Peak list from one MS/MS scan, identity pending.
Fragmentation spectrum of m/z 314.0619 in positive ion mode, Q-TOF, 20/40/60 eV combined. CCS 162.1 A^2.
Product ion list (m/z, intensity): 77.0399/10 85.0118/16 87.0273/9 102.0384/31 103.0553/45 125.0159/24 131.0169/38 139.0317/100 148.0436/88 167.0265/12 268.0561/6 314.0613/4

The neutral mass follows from [M+H]+ as 314.0619 - 1.0073 = 313.0546 Da.
Taking C14H16ClNO3S from the 69 candidates at 10 ppm (+2.2 ppm error, RDBE 7).
Diagnostic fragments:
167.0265 C9H8ClO+, loss of C5H9NO2S
148.0436 C5H10NO2S+, loss of C9H7ClO
139.0317 C8H8Cl+, loss of C6H9NO3S
131.0169 C5H7O2S+, loss of C9H10ClNO
125.0159 C7H6Cl+, loss of C7H11NO3S; chlorobenzyl
103.0553 C8H7+, loss of C6H10ClNO3S
102.0384 C4H8NS+, loss of C10H9ClO3
85.0118 C4H5S+, loss of C10H12ClNO3
77.0399 C6H5+, loss of C8H12ClNO3S; phenyl
Fragment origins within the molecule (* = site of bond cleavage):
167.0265 *C(=O)CCc1ccccc1Cl
148.0436 *NC1(C(=O)O)CCSC1
139.0317 *CCc1ccccc1Cl
131.0169 *C1(C(=O)O)CCSC1
The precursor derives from 3-[3-(2-chlorophenyl)propanamido]thiolane-3-carboxylic acid (C14H16ClNO3S), SMILES O=C(CCc1ccccc1Cl)NC1(C(=O)O)CCSC1.
